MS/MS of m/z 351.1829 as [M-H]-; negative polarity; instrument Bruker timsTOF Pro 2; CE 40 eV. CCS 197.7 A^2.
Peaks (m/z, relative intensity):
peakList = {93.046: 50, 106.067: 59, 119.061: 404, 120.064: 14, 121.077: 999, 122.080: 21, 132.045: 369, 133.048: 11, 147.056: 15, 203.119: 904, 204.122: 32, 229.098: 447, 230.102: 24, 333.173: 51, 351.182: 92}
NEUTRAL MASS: 352.1899
FORMULA: C20H24N4O2
SMILES: Cc1ccc(C(=O)NCC2CC2)cc1NC(=O)c1cnn2c1CCCC2
